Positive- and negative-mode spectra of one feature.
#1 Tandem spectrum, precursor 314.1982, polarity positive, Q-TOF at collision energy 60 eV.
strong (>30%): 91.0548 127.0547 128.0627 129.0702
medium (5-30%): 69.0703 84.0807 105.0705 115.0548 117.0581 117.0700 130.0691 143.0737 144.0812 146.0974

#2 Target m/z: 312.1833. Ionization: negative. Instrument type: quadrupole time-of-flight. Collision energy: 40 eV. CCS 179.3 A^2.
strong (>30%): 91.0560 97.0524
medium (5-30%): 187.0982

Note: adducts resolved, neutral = 313.1909 from 314.1982 as [M+H]+, 313.1906 from 312.1833 as [M-H]-.
Formula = C17H23N5O
Fragments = from the [M+H]+ precursor, 117.0700 C9H9+, 105.0705 C8H9+, 91.0548 C7H7+, 84.0807 C5H10N+, 69.0703 C5H9+
Smiles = CC(NC(=O)Cn1nnnc1CCCc1ccccc1)C1CC1
